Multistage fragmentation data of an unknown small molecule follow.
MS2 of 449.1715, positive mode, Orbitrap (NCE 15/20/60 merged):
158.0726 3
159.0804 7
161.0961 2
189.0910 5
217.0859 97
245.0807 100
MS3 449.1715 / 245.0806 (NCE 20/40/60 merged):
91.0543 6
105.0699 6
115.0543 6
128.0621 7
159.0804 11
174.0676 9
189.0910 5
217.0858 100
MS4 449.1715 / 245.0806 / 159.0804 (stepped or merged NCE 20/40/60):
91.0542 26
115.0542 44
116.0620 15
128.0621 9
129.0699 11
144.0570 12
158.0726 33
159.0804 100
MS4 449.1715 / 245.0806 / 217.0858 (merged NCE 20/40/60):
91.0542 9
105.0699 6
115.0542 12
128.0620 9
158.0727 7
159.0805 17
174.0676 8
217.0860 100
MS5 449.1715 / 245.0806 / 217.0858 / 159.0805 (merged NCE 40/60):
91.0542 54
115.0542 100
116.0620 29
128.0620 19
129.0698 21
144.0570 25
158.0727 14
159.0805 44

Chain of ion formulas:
C25H25N2O6+, minus C11H12N2O2 gives C14H13O4+, minus C3H2O3 gives C11H11O+
C25H25N2O6+, minus C11H12N2O2 gives C14H13O4+, minus CO gives C13H13O3+, minus C2H2O2 gives C11H11O+
Adduct: [M+H]+
Formula: C25H24N2O6
Class: Organic acids and derivatives / Carboxylic acids and derivatives
Smiles: c1c(C)cc2oc(=O)c(CC(=O)NC(Cc3c[nH]c4ccccc34)C(=O)O)c(C)c2c1OC
Name: EiM07-29535
